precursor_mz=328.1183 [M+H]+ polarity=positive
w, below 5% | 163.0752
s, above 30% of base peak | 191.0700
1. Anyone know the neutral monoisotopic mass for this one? 327.1107
2. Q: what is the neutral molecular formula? C18H17NO5
3. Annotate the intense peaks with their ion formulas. 191.0700 C11H11O3+
4. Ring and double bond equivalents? 11
5. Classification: Cinnamic acid amides
6. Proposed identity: tranilast
7. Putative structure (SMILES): COc1ccc(C=CC(=O)Nc2ccccc2C(=O)O)cc1OC
8. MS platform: Orbitrap ID-X
9. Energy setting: NCE 20%
